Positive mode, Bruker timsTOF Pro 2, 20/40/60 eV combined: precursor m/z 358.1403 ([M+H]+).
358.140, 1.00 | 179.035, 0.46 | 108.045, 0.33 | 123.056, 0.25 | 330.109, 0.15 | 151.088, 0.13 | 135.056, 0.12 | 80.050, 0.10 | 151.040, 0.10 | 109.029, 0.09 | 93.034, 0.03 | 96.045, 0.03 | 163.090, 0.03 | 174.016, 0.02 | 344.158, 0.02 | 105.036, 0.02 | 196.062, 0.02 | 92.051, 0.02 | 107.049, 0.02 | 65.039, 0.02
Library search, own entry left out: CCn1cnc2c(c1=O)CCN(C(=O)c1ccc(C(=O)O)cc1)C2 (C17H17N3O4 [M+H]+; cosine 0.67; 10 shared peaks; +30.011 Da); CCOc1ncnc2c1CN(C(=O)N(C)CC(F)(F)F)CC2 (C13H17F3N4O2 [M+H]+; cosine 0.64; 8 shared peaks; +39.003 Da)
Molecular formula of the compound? C18H19N3O5
What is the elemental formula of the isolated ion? C18H20N3O5+
double_bond_equivalents: 11
What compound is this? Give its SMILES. CCOc1ncnc2c1CN(C(=O)c1cccc(OCC(=O)O)c1)CC2
